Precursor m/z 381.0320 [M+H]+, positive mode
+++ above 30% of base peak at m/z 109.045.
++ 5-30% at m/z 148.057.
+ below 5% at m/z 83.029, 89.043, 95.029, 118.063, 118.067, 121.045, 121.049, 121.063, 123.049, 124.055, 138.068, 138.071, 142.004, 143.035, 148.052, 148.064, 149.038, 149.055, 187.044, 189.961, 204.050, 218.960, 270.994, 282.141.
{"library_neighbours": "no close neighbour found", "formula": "C16H11Cl2FN4O2", "groups": "amide; phenol; benzene ring; aryl fluoride; aryl chloride", "smiles": "O=C(Nc1cc(Cl)c(O)c(Cl)c1)c1cn(Cc2cccc(F)c2)nn1", "instrument": "Bruker timsTOF Pro 2", "collision_energy": "40 eV", "ccs": "185.5"}
